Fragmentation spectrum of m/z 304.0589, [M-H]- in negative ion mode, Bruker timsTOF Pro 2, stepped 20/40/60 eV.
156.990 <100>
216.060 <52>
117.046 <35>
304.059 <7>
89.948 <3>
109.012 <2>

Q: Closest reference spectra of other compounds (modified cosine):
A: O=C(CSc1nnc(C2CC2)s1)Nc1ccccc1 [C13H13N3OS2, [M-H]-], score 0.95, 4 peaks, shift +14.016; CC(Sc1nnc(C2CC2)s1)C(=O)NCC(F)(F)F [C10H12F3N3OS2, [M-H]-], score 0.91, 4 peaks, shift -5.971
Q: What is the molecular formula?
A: C14H15N3OS2
Q: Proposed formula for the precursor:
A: C14H14N3OS2-
Q: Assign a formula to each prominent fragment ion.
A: 156.990 C5H5N2S2-
Q: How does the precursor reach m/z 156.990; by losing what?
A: C9H9NO
Q: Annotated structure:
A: CC(Sc1nnc(C2CC2)s1)C(=O)Nc1ccccc1
